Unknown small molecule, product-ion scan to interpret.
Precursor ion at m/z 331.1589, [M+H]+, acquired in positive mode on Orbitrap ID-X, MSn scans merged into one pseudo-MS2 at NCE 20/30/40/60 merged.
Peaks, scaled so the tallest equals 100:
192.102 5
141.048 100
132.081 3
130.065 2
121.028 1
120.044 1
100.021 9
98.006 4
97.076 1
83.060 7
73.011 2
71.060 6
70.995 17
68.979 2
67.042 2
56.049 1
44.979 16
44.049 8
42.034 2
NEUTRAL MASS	330.1514
PRECURSOR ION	C17H23N4OS+
FRAGMENTS	141.048 C6H9N2S+; 132.081 C9H10N+; 100.021 C4H6NS+; 98.006 C4H4NS+; 83.060 C4H7N2+; 71.060 C3H7N2+; 44.049 C2H6N+
FORMULA	C17H22N4OS
RDBE	9
GROUPS	amide; tertiary amine; benzene ring; thiazole
SMILES	CNC(=O)C1Cc2ccccc2CN1Cc1cnc(N(C)C)s1
